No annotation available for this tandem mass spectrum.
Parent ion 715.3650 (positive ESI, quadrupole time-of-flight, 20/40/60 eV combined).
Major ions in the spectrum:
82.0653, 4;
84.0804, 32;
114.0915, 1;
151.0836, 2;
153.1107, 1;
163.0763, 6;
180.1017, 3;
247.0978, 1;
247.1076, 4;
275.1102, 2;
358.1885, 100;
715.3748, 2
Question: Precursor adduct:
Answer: [2M+H]+
Question: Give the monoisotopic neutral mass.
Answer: 357.1801
Question: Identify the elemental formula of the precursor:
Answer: C36H47N10O6+
Question: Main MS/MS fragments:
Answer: 358.1885 C18H24N5O3+, 163.0763 C10H11O2+, 84.0804 C5H10N+, 82.0653 C5H8N+
Question: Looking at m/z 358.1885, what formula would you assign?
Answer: C18H24N5O3+
Question: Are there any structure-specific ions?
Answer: 84.0804 = tetrahydropyridinium (piperidine type)
Question: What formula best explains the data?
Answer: C18H23N5O3
Question: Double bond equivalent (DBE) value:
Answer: 10
Question: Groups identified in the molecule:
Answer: amide; secondary amine; benzene ring; piperidine
Question: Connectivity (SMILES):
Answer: c1c(CCNC(=O)c2cn(C3CCNCC3)nn2)ccc2c1OCCO2
